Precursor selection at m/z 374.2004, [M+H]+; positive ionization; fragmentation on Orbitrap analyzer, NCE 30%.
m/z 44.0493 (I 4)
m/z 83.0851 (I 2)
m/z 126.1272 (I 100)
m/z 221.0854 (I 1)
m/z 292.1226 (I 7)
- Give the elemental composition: C19H27N5OS
- Which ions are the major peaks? 292.1226 C13H18N5OS+, 126.1272 C8H16N+, 44.0493 C2H6N+
- 2D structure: CN(Cc1nc(-c2ccc(N3CCSCC3)nc2)no1)C1CCCCC1
